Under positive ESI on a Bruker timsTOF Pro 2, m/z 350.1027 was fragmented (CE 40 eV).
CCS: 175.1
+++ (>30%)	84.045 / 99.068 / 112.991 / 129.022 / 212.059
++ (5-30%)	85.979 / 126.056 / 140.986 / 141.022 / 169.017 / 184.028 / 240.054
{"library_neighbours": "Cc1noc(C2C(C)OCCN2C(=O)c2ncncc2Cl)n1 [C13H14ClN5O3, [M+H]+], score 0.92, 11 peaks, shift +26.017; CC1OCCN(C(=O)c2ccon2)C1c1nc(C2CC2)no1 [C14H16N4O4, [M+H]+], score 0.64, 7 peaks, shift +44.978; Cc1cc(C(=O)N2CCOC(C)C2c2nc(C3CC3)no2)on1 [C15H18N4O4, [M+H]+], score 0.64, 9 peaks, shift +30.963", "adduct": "[M+H]+", "formula": "C15H16ClN5O3", "smiles": "CC1OCCN(C(=O)c2ncncc2Cl)C1c1nc(C2CC2)no1"}
